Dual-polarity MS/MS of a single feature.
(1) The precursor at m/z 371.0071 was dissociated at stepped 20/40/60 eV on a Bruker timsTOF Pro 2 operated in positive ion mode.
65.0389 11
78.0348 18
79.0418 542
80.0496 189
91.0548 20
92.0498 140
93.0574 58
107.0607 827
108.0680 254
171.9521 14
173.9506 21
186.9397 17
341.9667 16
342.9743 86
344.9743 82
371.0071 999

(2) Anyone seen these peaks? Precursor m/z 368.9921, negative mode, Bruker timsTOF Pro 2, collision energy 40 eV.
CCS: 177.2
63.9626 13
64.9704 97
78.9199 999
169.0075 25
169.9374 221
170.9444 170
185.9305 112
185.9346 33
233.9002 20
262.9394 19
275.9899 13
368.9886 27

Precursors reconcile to 369.9998 from 371.0071 as [M+H]+; 369.9994 from 368.9921 as [M-H]-.
formula: C14H15BrN2O3S
fragments: from the [M+H]+ precursor, 108.0680 C6H8N2+, 107.0607 C6H7N2+, 92.0498 C6H6N+, 80.0496 C5H6N+, 79.0418 C5H5N+
smiles: c1cc(S(=O)(=O)NCc2cccnc2)cc(OCC)c1Br
